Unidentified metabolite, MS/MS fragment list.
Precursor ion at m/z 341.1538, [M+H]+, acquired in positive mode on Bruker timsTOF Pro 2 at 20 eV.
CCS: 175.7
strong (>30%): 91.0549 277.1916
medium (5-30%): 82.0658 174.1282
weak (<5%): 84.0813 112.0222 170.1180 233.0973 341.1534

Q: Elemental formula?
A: C16H24N2O4S
Q: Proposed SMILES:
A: COC(C)C(=O)NC1CCN(S(=O)(=O)Cc2ccccc2)CC1
